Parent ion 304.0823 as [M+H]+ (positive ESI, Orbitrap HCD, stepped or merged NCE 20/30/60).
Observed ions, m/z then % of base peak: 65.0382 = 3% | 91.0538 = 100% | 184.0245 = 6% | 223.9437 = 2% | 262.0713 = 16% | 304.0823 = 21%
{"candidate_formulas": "C16H17NOS2 (-0.4 ppm), C7H15ClFN5O5 (+1.5 ppm), C10H20Cl2FN3S (+3.7 ppm), C11H17F4NS2 (+3.9 ppm); 21 CHNOPSFCl formulas within 5 ppm", "formula": "C16H17NOS2", "precursor_ion": "C16H18NOS2+", "smiles": "CSc1cc(C)n(Cc2ccccc2)c(=S)c1C(C)=O"}
